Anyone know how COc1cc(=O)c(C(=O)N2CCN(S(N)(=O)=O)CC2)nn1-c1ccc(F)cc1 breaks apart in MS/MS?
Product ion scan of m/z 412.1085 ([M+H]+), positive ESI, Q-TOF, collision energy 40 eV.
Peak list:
> 85.0766	19 "C4H9N2+"
> 95.0296	42 "C6H4F+"
> 113.0711	32 "C5H9N2O+"
> 123.0357	53
> 149.0384	25
> 247.0517	28 "C12H8FN2O3+"
> 333.1367	100 "C16H18FN4O3+"
> 412.1103	9 "C16H19FN5O5S+"
CCS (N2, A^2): 195.8
